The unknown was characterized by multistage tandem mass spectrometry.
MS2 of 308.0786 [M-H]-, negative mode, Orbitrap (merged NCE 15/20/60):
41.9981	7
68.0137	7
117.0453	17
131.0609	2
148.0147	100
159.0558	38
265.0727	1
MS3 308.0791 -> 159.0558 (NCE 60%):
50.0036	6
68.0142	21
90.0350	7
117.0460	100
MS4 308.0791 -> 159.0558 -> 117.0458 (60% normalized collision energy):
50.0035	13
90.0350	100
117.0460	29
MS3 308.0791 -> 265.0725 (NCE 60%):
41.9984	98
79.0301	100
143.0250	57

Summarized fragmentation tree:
C15H10N5O3- -(C6H3N3O2)-> C9H7N2O- -(C2H2O)-> C7H5N2-
C15H10N5O3- -(CHNO)-> C14H9N4O2-
1. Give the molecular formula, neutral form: C15H11N5O3
2. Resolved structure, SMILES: NC(=O)c1nccnc1C(=O)Nc1cccc(-c2ncco2)c1
